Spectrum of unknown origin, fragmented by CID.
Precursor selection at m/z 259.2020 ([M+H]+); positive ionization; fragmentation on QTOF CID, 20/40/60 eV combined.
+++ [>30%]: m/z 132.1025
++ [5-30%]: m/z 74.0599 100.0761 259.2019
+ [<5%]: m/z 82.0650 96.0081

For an [M+H]+ ion, the uncharged species has mass 259.2020 - 1.0073 = 258.1947 Da.
Mass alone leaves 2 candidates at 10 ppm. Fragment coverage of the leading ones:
C13H26N2O3 +1.5 ppm, 98%
C11H23FN6 -8.1 ppm, 25%
No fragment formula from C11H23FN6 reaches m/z 132.1025, yet C13H26N2O3 explains it as C6H14NO2+.
Formula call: C13H26N2O3 | +1.5 ppm | RDBE 2
Can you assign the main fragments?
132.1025 C6H14NO2+, loss of C7H13NO
100.0761 C5H10NO+, loss of C8H17NO2; methylene-morpholinium
74.0599 C3H8NO+, loss of C10H19NO2
The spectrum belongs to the C13H26N2O3 compound COCC1CN(C(=O)NC(C)C(C)(C)C)CCO1.
Stereochemistry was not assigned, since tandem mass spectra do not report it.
